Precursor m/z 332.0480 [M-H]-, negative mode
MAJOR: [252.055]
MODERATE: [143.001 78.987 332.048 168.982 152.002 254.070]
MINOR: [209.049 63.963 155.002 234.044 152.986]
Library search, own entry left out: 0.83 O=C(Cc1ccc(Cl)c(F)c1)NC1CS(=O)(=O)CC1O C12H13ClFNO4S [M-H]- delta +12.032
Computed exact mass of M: 333.0550
Provide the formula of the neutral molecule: C12H16ClN3O4S
Main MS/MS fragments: 254.070 C11H13ClN3O2-, 252.055 C11H11ClN3O2-, 209.049 C10H10ClN2O-, 168.982 C6H2ClN2O2-, 152.002 C6H3ClN3-, 143.001 C5H4ClN2O-, 78.987 CH3O2S-
Double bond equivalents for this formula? 6
Detected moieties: amide; sulfonamide; pyridine; piperidine; aryl chloride
Compound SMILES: CS(=O)(=O)N1CCCCC1C(=O)Nc1ncc(Cl)cc1O
MS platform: Bruker timsTOF Pro 2
Energy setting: 20/40/60 eV combined
Collision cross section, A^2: 171.1
